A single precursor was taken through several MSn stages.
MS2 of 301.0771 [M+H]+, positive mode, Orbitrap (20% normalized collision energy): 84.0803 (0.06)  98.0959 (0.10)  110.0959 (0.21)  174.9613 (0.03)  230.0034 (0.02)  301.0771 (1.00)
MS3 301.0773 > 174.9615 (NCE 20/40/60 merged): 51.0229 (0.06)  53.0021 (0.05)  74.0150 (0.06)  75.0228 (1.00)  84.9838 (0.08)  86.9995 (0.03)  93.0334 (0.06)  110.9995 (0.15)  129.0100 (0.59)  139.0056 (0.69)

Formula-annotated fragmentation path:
C13H18ClN2O2S+ -(C7H14N2)-> C6H4ClO2S+
1. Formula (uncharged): C13H17ClN2O2S
2. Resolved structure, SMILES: O=S(=O)(c1cccc(Cl)c1)N1CC(N2CCCC2)C1
